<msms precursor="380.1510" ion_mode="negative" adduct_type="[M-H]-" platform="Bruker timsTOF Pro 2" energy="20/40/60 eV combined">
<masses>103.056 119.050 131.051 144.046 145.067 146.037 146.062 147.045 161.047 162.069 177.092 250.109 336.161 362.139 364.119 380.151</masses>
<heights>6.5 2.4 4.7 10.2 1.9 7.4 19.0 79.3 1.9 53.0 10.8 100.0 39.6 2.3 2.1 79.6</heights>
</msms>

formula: C22H23NO5
smiles: COc1cc2c(cc1OC)C(CC(=O)O)N(C(=O)C1Cc3ccccc31)CC2
